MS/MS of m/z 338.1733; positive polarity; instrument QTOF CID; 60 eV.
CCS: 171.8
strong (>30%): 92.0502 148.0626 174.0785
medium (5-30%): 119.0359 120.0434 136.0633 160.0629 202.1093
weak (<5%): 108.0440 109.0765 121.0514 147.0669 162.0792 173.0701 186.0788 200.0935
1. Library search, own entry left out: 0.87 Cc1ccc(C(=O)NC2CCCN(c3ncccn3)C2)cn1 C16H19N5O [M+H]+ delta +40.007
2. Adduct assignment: [M+H]+
3. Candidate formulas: C15H28ClNO5 (+1.3 ppm), C17H19N7O (+2.7 ppm), C13H25ClFN5O2 (-6.1 ppm), C8H22F3N7O4 (-7.5 ppm); 37 CHNOPSFCl formulas within 10 ppm
4. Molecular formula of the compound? C17H19N7O
5. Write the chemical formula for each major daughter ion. 174.0785 C8H8N5+, 148.0626 C6H6N5+, 120.0434 C7H6NO+, 119.0359 C5H3N4+, 92.0502 C6H6N+
6. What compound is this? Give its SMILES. O=C(NCc1cccnc1)C1CCN(c2ncnc3[nH]ncc23)CC1
